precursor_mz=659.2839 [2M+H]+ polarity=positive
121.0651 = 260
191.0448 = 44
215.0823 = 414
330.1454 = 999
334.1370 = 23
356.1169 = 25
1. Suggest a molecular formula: C17H19N3O4
2. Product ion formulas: 330.1454 C17H20N3O4+; 215.0823 C12H11N2O2+; 191.0448 C9H7N2O3+; 121.0651 C8H9O+
3. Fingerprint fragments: 121.0651 = methoxybenzyl
4. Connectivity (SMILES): COc1ccc(Cn2cc(C(=O)N3CCC(C(=O)O)C3)cn2)cc1
5. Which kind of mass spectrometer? Bruker timsTOF Pro 2
6. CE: 40 eV
7. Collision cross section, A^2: 244.3
